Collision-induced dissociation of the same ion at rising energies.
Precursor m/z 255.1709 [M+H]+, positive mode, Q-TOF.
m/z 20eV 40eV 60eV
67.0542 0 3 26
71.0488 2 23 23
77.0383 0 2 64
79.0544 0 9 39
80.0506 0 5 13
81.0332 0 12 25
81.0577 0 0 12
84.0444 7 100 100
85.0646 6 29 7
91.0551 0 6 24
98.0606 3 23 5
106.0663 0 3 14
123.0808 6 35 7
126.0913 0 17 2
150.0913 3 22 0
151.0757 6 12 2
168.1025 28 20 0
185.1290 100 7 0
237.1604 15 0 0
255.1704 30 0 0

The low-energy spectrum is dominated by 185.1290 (C9H17N2O2+), the high-energy spectrum by 84.0444 (C4H6NO+).
Fragments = 237.1604 C13H21N2O2+; 185.1290 C9H17N2O2+; 168.1025 C9H14NO2+; 151.0757 C9H11O2+; 150.0913 C9H12NO+; 126.0913 C7H12NO+; 123.0808 C8H11O+; 106.0663 C7H8N+
Formula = C13H22N2O3
Smiles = N(C(=O)C(C)C)C1CCC(=O)NC1C1CCCO1
